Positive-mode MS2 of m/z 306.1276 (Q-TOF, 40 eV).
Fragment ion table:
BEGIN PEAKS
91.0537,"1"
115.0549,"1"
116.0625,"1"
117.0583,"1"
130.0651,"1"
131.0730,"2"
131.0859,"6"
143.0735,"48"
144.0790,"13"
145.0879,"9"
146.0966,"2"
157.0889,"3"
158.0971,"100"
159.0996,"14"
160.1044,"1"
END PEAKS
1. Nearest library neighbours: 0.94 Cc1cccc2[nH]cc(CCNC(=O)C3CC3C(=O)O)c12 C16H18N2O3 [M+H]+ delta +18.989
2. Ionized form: [M+H]+
3. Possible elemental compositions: C8H19N9S2 (-0.5 ppm), C15H19N3O2S (+1.7 ppm), C7H15F4N7O2 (-6.6 ppm), C15H16FN3O3 (+9.0 ppm), C13H18F3N3S (+9.7 ppm); 39 CHNOPSFCl formulas within 10 ppm
4. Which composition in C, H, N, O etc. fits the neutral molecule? C15H19N3O2S
5. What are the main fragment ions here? 158.0971 C11H12N+, 157.0889 C11H11N+, 145.0879 C10H11N+, 143.0735 C10H9N+
6. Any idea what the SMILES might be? Cc1cccc2c(CCNS(=O)(=O)CCCC#N)c[nH]c12
